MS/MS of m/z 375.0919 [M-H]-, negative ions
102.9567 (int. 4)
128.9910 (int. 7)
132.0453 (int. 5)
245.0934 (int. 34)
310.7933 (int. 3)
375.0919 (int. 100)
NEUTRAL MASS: 376.0990
FORMULA: C19H18ClFN2O3
FRAGMENTS: 245.0934 C13H13N2O3-, 132.0453 C8H6NO-, 128.9910 C6H3ClF-
RDBE: 11
SMILES: O=C(Nc1ccc(CC(=O)N2CCOCC2)cc1)c1ccc(F)cc1Cl
INSTRUMENT: Orbitrap ID-X
COLLISION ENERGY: NCE 20%
